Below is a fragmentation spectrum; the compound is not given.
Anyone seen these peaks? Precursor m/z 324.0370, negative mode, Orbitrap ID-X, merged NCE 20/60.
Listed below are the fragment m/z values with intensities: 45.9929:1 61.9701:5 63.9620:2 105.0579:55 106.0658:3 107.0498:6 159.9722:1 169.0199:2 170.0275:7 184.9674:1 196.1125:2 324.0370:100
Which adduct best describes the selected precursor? [M-H]-. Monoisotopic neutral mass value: 325.0442. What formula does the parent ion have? C14H14NO4S2-. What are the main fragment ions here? 170.0275 C7H8NO2S-; 61.9701 NOS-. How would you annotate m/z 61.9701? NOS-. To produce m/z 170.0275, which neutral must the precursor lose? C7H6O2S. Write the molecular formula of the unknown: C14H15NO4S2. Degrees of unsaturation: 8. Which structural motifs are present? sulfonamide, benzene ring. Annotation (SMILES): Cc1ccc(S(=O)(=O)NS(=O)(=O)c2ccc(C)cc2)cc1.
